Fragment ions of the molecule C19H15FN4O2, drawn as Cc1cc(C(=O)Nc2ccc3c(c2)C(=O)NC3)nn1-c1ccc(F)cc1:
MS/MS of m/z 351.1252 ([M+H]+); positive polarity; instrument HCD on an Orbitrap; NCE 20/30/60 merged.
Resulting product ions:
peak_mz & Abund \\
58.0649 & 0.028 \\
134.0399 & 0.117 \\
148.0555 & 0.073 \\
160.0430 & 0.292 \\
203.0615 & 0.091 \\
221.0720 & 1.000 \\
351.1250 & 0.035 \\
